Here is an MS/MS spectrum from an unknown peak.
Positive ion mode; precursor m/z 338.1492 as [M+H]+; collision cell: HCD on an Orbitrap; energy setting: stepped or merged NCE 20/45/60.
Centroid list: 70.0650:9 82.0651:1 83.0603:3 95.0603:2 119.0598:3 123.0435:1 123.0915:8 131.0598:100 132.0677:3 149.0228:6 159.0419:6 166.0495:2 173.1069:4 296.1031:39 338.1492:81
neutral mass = 337.1426
precursor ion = C19H20N3O3+
fragments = 296.1031 C16H14N3O3+, 149.0228 C8H5O3+, 131.0598 C8H7N2+
formula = C19H19N3O3
rdbe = 12
smiles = CC(C)n1cnc2cc(CNC(=O)c3ccc4c(c3)OCO4)ccc21
name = N-{[1-(PROPAN-2-YL)-1H-1,3-BENZODIAZOL-5-YL]METHYL}-2H-1,3-BENZODIOXOLE-5-CARBOXAMIDE
